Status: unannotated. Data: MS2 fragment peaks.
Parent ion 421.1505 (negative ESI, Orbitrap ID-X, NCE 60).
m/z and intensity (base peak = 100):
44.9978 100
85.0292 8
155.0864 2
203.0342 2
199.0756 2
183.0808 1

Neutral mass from [M+HCOO]-: 421.1505 - 44.9982 = 376.1523 Da.
Candidates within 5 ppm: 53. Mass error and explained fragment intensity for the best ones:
C20H24O7 +0.3 ppm, 100%
C21H28O2S2 -2.1 ppm, 100%
C21H20N4O3 -3.3 ppm, 100%
Equal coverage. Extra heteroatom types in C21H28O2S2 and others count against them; C20H24O7 stands (+0.3 ppm, RDBE 9).
Consistent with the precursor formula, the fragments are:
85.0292 C4H5O2-, loss of C17H20O7
44.9978 CHO2-, loss of C20H24O7
Fragment-to-structure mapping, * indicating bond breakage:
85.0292 *OC(=O)C(=C)C
The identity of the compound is C(O)C1=CC2OC(=O)C(=C)C2C(OC)C(OC(=O)C(=C)C)C(C=O)=CCC1, formula C20H24O7.
